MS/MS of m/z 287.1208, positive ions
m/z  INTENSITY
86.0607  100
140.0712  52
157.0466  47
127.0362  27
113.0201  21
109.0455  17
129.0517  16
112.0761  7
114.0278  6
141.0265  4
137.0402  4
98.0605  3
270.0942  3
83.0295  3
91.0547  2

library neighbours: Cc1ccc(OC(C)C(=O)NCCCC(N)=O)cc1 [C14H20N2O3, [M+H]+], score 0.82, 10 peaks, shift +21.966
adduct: [M+H]+
formula: C13H16F2N2O3
fragments: 157.0466 C8H7F2O+, 140.0712 C7H10NO2+, 86.0607 C4H8NO+
rdbe: 6
groups: amide; benzene ring; aryl fluoride
smiles: c1c(OC(C)C(=O)NCCCC(N)=O)ccc(F)c1F
name: 4-[2-(3,4-difluorophenoxy)propanamido]butanamide
instrument: Bruker timsTOF Pro 2
collision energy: 20/40/60 eV combined
ccs: 165.8
